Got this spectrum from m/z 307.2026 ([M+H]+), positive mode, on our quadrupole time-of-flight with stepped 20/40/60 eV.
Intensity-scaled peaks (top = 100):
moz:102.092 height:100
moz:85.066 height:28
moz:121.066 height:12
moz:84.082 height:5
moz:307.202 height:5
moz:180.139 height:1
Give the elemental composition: C17H26N2O3
Write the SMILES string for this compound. COc1ccc(CCC(C)NC(=O)NCC2CCCO2)cc1
